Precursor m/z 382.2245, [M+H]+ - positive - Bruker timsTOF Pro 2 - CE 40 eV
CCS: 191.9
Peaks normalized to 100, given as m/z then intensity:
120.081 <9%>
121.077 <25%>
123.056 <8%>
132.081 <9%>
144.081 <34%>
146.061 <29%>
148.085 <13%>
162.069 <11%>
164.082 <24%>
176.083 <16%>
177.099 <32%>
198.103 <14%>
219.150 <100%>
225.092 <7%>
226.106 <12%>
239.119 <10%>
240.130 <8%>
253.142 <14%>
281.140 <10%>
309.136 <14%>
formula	C21H27N5O2
smiles	Cc1ccc(NCc2cc(-c3cnn(C)c3C)no2)cc1C(=O)N(C)C(C)C
name	5-({[3-(1,5-dimethyl-1H-pyrazol-4-yl)-1,2-oxazol-5-yl]methyl}amino)-N,2-dimethyl-N-(propan-2-yl)benzamide
